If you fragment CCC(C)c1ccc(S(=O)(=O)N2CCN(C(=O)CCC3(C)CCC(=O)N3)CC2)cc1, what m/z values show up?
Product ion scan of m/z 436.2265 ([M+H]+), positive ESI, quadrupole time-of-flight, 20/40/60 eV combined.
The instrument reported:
# tall (>30%)
154.0873,283.1480,436.2280
# medium (5-30%)
85.0765,109.0658,111.0813,137.0606,418.2167
